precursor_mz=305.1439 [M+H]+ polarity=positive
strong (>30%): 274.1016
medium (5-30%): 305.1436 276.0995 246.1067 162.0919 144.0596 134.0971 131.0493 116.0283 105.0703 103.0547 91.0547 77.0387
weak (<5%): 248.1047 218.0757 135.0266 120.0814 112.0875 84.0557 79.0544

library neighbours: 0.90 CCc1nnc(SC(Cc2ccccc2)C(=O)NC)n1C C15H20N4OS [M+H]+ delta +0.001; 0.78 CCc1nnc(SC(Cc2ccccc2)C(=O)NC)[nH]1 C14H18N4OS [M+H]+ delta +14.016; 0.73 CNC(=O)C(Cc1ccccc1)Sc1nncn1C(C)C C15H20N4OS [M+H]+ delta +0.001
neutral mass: 304.1358
candidate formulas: C13H25N2O2PS (-2.7 ppm), C15H20N4OS (+2.8 ppm), C19H22ClF (-9.2 ppm); 32 CHNOPSFCl formulas within 10 ppm
formula: C15H20N4OS
precursor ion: C15H21N4OS+
fragments: 274.1016 C14H16N3OS+; 246.1067 C13H16N3S+; 144.0596 C5H10N3S+; 134.0971 C9H12N+; 105.0703 C8H9+; 103.0547 C8H7+; 91.0547 C7H7+; 77.0387 C6H5+
diagnostic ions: 91.0547 = benzyl/tropylium, 77.0387 = phenyl
smiles: CCn1c(C)nnc1SC(Cc1ccccc1)C(=O)NC
name: 2-[(4-ethyl-5-methyl-4H-1,2,4-triazol-3-yl)sulfanyl]-N-methyl-3-phenylpropanamide
instrument: Bruker timsTOF Pro 2
collision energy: 20/40/60 eV combined
ccs: 167.3
